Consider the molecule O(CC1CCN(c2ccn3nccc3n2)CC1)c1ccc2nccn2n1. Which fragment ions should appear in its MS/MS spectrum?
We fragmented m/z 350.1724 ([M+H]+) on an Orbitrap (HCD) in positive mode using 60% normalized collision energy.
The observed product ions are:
69.070 | 28; 79.054 | 28; 81.070 | 56; 135.066 | 72; 136.050 | 93; 147.066 | 278; 159.066 | 40; 161.082 | 72; 173.082 | 36; 186.090 | 69; 187.098 | 51; 215.129 | 1000
